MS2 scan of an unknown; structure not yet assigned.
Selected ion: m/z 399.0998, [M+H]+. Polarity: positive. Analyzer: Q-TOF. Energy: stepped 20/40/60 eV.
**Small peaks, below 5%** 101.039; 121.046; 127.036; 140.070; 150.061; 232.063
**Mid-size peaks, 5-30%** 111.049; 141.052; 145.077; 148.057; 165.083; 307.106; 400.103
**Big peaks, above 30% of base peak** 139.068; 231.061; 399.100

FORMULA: C18H17F3N2O3S
GROUPS: amide; aniline nitrogen; sulfonamide; benzene ring; aryl fluoride
SMILES: O=C(CCc1c(F)cccc1F)Nc1cc(N2CCCS2(=O)=O)ccc1F
